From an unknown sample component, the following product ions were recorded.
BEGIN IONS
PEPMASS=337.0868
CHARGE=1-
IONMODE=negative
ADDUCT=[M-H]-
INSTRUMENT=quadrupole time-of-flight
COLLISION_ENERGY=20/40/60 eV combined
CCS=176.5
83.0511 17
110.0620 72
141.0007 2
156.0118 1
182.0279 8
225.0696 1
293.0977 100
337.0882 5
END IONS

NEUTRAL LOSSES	CO2 (carbon dioxide) to 293.0977
FORMULA	C15H18N2O5S
SMILES	O=C(O)C1(C(=O)N2CCN(S(=O)(=O)c3ccccc3)CC2)CC1
